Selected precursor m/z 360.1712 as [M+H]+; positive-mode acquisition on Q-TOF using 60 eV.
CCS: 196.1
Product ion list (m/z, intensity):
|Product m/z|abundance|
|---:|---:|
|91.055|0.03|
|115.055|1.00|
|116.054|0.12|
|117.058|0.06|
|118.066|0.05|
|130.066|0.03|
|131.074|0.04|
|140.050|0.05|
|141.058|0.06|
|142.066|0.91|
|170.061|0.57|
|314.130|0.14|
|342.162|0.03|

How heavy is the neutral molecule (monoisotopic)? 359.1634
Q: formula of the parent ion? C22H22N3O2+
Annotate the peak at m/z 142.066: C10H8N+
Do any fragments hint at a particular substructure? 91.055 = benzyl/tropylium
Composition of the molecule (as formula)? C22H21N3O2
Candidate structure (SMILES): CCN1C(=O)CCc2cc(NC(=O)c3cccc4ccc(C)nc34)ccc21
